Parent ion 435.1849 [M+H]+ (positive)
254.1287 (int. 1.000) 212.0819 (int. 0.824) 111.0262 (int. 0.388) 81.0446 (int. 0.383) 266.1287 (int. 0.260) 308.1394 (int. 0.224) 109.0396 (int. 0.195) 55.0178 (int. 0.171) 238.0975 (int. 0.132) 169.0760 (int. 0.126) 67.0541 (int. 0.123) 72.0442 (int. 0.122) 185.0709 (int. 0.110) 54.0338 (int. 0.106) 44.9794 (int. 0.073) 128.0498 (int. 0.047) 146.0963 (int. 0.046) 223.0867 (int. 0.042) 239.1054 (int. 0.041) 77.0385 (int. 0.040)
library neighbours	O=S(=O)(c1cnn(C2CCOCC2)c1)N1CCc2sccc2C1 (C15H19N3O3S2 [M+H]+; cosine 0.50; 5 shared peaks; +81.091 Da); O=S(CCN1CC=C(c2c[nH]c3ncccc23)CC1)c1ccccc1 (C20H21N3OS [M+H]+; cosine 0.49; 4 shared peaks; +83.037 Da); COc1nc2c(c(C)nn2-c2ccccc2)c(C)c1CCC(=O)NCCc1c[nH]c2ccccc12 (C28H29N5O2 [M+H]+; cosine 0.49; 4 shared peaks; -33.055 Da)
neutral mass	434.1776
formula	C24H26N4O2S
precursor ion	C24H27N4O2S+
fragments	308.1394 C18H18N3O2+, 266.1287 C16H16N3O+, 254.1287 C15H16N3O+, 238.0975 C14H12N3O+, 212.0819 C12H10N3O+, 111.0262 C6H7S+, 72.0442 C3H6NO+, 55.0178 C3H3O+
diagnostic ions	77.0385 = phenyl
rdbe	14
smiles	CC(C)c1ccc(-c2cc3c(=O)n(CCC(=O)NCCc4cccs4)ccn3n2)cc1
instrument	Orbitrap ID-X, MSn scans merged into one pseudo-MS2
collision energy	stepped or merged NCE 20/30/40/60
